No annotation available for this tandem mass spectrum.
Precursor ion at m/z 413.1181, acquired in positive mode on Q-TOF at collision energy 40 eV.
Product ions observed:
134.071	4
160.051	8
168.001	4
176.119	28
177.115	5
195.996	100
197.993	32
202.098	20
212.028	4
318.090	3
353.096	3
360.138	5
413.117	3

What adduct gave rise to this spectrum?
[M+H]+
What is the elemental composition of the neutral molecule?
C21H18ClFN4O2
SMILES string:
CCCn1c(NC(=O)c2c(-c3c(F)cccc3Cl)noc2C)nc2ccccc21
